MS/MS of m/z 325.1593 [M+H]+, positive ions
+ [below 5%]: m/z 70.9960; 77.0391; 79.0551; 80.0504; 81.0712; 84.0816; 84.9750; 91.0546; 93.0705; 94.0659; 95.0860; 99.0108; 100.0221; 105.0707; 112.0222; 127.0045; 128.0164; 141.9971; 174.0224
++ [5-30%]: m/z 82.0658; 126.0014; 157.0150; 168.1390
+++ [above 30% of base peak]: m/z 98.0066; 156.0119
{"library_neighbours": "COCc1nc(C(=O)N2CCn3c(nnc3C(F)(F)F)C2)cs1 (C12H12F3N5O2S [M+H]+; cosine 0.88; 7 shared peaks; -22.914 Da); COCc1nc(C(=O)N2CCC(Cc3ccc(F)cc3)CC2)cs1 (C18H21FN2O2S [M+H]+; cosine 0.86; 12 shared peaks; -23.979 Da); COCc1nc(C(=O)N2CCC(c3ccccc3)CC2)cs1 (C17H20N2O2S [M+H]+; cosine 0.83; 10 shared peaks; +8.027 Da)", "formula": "C16H24N2O3S", "diagnostic_ions": "84.0816 = tetrahydropyridinium (piperidine type)", "rdbe": "6", "smiles": "COCc1nc(C(=O)N2CCC(C3CCCOC3)CC2)cs1", "instrument": "Bruker timsTOF Pro 2", "collision_energy": "60 eV", "ccs": "181.5"}
